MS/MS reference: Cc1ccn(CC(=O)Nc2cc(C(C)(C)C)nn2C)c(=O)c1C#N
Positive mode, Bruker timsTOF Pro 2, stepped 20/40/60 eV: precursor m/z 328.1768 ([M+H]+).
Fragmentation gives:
big peaks (30-100%) | 328.1774 [C17H22N5O2+], 154.1344 [C8H16N3+], 147.0560 [C8H7N2O+], 98.0718 [C4H8N3+]
mid-size peaks (5-30%) | 175.0509 [C9H7N2O2+], 119.0610 [C7H7N2+], 166.1345 [C9H16N3+], 117.0453 [C7H5N2+], 110.0718 [C5H8N3+]
small peaks (0-5%) | 92.0497 [C6H6N+], 139.1107, 180.1142 [C9H14N3O+]
CCS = 186.8
